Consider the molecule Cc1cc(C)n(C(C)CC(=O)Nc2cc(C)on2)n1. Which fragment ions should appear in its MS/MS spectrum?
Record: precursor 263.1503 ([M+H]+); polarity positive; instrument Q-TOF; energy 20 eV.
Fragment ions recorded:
strong (30-100%):
165.103, 167.082, 97.076
medium (5-30%):
99.056, 69.034, 263.150, 125.071
weak (0-5%):
122.061
